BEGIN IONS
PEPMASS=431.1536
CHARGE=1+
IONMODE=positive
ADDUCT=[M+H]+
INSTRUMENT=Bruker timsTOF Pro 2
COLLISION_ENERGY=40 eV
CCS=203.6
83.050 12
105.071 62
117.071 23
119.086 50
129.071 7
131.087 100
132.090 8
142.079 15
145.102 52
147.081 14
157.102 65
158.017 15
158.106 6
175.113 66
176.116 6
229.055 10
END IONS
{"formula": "C23H24ClFN2O3", "smiles": "Cc1ccccc1C1(C(=O)NC2CCN(c3ccc(Cl)c(F)c3)C2=O)CCOCC1"}
